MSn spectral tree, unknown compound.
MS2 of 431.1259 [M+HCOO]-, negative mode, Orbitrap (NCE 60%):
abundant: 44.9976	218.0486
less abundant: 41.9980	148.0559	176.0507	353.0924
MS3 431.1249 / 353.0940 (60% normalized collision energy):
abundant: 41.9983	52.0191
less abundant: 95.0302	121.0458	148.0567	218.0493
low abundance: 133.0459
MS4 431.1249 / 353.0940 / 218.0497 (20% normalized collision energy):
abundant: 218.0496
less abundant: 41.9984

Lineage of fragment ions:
C21H20FN2O7-, minus C2H6O3 gives C19H14FN2O4-, minus C8H7O2 gives C11H7FN2O2-
FORMULA: C20H19FN2O5
SMILES: COC(=O)N1CCc2ccc(F)cc2C1C(=O)NCc1ccc2c(c1)OCO2
